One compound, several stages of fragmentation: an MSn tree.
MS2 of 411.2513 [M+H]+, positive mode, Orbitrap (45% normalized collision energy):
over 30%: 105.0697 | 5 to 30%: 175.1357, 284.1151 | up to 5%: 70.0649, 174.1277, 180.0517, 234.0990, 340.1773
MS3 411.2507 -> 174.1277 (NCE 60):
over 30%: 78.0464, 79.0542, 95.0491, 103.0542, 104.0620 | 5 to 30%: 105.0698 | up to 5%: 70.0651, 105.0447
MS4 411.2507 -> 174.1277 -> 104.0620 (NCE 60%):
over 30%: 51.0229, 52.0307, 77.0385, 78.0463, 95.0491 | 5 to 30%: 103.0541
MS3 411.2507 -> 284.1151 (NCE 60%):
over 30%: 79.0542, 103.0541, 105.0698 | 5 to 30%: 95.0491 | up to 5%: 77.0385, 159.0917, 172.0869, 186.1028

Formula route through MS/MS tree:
C22H31N6O2+ -(C10H15N5O2)-> C12H16N+ -(C4H8N)-> C8H8+
C22H31N6O2+ -(C8H17N)-> C14H14N5O2+
Neutral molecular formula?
C22H30N6O2
Structural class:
Organoheterocyclic compounds > Pteridines and derivatives
What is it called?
Vesatolimod
Canonical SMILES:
CCCCOc1nc(N)c2c(n1)N(Cc1cccc(CN3CCCC3)c1)CC(=O)N2
